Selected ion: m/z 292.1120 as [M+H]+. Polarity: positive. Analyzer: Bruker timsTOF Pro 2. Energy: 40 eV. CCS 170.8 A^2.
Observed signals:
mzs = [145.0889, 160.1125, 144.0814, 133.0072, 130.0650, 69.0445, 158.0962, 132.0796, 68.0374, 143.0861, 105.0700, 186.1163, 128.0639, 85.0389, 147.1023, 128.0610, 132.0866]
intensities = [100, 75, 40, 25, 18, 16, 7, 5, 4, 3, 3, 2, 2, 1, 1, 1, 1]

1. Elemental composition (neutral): C14H17N3O2S
2. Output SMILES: Cc1cc(C)c2c(c1)N(S(=O)(=O)c1cn[nH]c1)CCC2
